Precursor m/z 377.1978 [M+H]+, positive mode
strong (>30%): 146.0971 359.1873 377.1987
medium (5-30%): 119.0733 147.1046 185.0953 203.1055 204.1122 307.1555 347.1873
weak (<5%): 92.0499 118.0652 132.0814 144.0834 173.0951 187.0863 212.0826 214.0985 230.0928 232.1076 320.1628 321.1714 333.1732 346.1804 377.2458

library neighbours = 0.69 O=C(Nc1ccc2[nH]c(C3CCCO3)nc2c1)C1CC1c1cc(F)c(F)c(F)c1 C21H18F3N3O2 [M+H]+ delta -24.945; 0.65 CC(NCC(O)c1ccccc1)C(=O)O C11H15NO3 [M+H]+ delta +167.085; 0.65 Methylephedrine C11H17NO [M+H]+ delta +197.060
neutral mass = 376.1899
formula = C22H24N4O2
fragments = 359.1873 C22H23N4O+; 347.1873 C21H23N4O+; 307.1555 C18H19N4O+; 147.1046 C10H13N+; 146.0971 C10H12N+
rdbe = 13
groups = amide; benzene ring; pyridine; imidazole
smiles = O=C(Nc1ccc2[nH]c(C3CCCO3)nc2c1)C1(c2cccnc2)CCCC1
instrument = Bruker timsTOF Pro 2
collision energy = 40 eV
ccs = 201.4
